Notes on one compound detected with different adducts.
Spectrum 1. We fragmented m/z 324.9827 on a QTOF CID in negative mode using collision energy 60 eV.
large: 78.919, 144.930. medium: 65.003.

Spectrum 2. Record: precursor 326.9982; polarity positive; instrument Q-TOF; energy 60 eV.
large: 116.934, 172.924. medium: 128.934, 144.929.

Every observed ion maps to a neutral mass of 325.9900 from 324.9827 as [M-H]-, 325.9909 from 326.9982 as [M+H]+.
1. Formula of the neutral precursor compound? C12H11BrN2O4
2. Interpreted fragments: from the [M-H]- precursor, 144.930 C4H2BrO-, 78.919 Br-, 65.003 C4HO-
3. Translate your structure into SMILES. O=C1CC(N(C(=O)c2occc2Br)C2CC2)C(=O)N1
